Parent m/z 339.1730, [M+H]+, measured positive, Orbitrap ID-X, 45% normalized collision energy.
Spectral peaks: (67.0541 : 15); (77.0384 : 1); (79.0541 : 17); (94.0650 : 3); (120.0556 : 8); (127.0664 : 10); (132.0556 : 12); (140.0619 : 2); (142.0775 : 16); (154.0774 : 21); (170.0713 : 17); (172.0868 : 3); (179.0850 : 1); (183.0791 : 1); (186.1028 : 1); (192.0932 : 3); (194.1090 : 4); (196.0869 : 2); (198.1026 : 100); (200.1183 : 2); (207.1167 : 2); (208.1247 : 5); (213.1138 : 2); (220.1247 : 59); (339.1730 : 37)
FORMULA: C18H19FN6
SMILES: CCc1ncnc(N2CCC3CN(c4ccc(C#N)cn4)CC32)c1F
